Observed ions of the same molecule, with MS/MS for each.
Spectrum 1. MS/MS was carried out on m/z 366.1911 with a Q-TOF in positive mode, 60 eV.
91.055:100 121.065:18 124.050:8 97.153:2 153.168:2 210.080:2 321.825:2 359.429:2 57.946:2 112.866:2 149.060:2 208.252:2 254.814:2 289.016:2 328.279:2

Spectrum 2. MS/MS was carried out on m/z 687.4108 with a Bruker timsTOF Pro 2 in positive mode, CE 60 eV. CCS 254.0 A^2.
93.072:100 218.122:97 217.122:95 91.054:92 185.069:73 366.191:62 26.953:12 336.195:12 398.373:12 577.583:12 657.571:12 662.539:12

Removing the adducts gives 343.2019 from 366.1911 as [M+Na]+, 343.2018 from 687.4108 as [2M+H]+.
1. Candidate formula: C18H25N5O2
2. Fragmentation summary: from the [2M+H]+ precursor, 93.072 C7H9+, 91.054 C7H7+
3. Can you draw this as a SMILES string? COc1ccccc1Cn1nnnc1N1CCOCC(C2CCC2)C1
